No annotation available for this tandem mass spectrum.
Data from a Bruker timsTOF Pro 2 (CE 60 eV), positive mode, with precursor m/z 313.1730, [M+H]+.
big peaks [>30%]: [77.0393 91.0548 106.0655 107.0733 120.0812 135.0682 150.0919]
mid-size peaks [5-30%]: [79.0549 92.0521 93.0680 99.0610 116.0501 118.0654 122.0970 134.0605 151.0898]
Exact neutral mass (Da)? 312.1649
Parent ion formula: C16H23F2N2O2+
Annotate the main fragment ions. 150.0919 C9H12NO+; 135.0682 C8H9NO+; 134.0605 C8H8NO+; 120.0812 C8H10N+; 118.0654 C8H8N+; 116.0501 C5H7FNO+; 107.0733 C7H9N+; 106.0655 C7H8N+
Interpret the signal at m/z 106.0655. C7H8N+
Which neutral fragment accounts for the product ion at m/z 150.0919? C7H11F2NO
So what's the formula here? C16H22F2N2O2
Equivalents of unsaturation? 6
Substructures: amide, methoxy, pyridine
Compound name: 4,4-difluoro-N-[(2-methoxy-4,6-dimethylpyridin-3-yl)methyl]cyclohexane-1-carboxamide
Identify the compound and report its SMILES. COc1nc(C)cc(C)c1CNC(=O)C1CCC(F)(F)CC1
